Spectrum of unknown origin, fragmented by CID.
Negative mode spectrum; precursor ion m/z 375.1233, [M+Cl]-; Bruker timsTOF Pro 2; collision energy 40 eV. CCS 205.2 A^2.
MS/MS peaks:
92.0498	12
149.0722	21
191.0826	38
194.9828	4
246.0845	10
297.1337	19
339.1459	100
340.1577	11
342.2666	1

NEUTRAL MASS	340.1535
FRAGMENTS	339.1459 C18H19N4O3-; 191.0826 C10H11N2O2-; 149.0722 C8H9N2O-
FORMULA	C18H20N4O3
SMILES	c1(CCNC(=O)c2cc(NC(C)=O)cc(NC(C)=O)c2)ccccn1
